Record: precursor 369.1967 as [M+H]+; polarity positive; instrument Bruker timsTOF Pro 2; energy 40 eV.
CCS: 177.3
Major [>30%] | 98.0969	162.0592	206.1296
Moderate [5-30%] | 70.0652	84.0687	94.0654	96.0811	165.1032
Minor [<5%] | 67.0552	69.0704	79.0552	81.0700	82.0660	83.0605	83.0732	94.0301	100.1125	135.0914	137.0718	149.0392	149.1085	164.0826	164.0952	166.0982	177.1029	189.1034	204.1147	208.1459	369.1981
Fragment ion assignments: 206.1296 C11H16N3O+; 162.0592 C6H12NO2S+; 98.0969 C6H12N+. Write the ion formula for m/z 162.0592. C6H12NO2S+. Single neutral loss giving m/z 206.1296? C6H13NO2S. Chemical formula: C17H28N4O3S. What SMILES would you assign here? N#CC1(C(=O)N2CCN(S(=O)(=O)N3CCCCCC3)CC2)CCCC1.
